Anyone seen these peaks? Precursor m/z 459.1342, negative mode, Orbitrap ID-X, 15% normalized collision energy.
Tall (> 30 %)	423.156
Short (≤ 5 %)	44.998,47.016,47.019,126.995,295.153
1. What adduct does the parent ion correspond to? [M+Cl]-
2. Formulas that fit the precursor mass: C18H33ClF4S2 (-0.1 ppm), C22H29ClO6 (-1.1 ppm), C12H31F2N6O2PS2 (-1.8 ppm), C10H27Cl2FN10O3 (+4.6 ppm); 92 CHNOPSFCl formulas within 5 ppm
3. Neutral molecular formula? C22H29ClO6
4. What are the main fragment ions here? 423.156 C22H28ClO6-
5. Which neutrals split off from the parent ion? ClH (hydrogen chloride) to 423.156
6. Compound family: Lipids and lipid-like molecules > Fatty Acyls > Eicosanoids
7. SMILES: O=C(O)CCCC=CCC1C(O)CC(O)C1C=CC(O)COc1cccc(Cl)c1
8. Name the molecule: cloprostenol
